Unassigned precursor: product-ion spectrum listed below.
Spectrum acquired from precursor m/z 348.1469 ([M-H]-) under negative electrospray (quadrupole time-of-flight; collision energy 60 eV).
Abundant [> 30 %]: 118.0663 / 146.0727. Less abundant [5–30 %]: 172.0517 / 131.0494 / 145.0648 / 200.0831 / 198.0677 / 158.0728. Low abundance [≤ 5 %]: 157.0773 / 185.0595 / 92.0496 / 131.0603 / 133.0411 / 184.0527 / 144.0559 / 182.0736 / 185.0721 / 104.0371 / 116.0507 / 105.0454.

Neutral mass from [M-H]-: 348.1469 + 1.0073 = 349.1542 Da.
Taking C19H19N5O2 from the 54 candidates at 10 ppm (+0.9 ppm error, RDBE 13).
What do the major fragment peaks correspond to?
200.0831 C11H10N3O-, loss of C8H8N2O
198.0677 C11H8N3O-, loss of C8H10N2O
172.0517 C9H6N3O-, loss of C10H12N2O
158.0728 C9H8N3-, loss of C10H10N2O2
157.0773 C10H9N2-, loss of C9H9N3O2
146.0727 C8H8N3-, loss of C11H10N2O2
118.0663 C8H8N-, loss of C11H10N4O2
92.0496 C6H6N-, loss of C13H12N4O2
Product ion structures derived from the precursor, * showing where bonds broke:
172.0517 *C(=O)Nc1ccc2c(C)n[nH]c2c1
146.0727 *Nc1ccc2c(C)n[nH]c2c1
92.0496 *Cc1ccccn1
Spectrum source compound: C1(=O)CC(C(=O)Nc2ccc3c(C)n[nH]c3c2)CN1Cc1ccccn1, C19H19N5O2.
